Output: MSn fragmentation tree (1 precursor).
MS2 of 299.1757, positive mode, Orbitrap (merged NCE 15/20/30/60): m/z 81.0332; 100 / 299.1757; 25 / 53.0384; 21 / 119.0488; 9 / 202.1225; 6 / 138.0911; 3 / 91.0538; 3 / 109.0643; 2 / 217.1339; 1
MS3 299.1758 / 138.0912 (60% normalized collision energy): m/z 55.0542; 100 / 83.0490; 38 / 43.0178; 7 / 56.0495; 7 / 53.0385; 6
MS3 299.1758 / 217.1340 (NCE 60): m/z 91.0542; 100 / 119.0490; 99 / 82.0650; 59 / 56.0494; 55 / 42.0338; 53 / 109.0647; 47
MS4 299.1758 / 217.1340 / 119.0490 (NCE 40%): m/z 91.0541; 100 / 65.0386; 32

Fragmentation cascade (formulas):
C18H23N2O2+, minus C10H11NO gives C8H12NO+
C18H23N2O2+, minus C5H6O gives C13H17N2O+, minus C5H10N2 gives C8H7O+
- In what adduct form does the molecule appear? [M+H]+
- State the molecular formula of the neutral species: C18H22N2O2
- Assigned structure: Cc1ccc(C(=O)N2CCC(NCc3ccco3)CC2)cc1
